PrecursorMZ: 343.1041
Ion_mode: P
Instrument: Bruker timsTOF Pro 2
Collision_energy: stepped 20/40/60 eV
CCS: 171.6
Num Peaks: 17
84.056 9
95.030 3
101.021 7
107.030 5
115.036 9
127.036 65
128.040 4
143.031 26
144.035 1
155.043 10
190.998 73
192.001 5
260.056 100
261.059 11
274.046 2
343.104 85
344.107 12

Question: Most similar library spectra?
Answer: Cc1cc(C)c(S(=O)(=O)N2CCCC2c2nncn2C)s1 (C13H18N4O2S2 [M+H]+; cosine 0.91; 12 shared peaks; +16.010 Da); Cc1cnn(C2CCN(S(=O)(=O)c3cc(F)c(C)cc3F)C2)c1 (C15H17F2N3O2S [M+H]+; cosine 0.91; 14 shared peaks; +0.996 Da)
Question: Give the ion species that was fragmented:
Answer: [M+H]+
Question: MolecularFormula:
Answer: C14H16F2N4O2S
Question: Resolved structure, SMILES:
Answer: Cc1cc(F)c(S(=O)(=O)N2CCCC2c2nncn2C)cc1F
Question: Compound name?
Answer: 3-[1-(2,5-difluoro-4-methylbenzenesulfonyl)pyrrolidin-2-yl]-4-methyl-4H-1,2,4-triazole
